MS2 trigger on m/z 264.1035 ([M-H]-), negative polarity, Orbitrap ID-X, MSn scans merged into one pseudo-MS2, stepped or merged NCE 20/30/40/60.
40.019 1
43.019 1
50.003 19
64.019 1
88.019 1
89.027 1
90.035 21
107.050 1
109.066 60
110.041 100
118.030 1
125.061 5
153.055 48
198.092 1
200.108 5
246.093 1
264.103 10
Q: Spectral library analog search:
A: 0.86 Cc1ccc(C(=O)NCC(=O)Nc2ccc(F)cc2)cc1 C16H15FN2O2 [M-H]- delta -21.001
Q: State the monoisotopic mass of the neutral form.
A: 265.1114
Q: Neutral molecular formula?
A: C14H16FNO3
Q: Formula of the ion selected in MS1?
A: C14H15FNO3-
Q: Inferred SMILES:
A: O=C(O)C1CCCCC1C(=O)Nc1ccccc1F
